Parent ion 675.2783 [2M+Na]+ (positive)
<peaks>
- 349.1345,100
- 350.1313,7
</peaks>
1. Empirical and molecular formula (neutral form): C16H20F2N2O3
2. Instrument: Bruker timsTOF Pro 2
3. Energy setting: 20 eV
4. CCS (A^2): 236.4
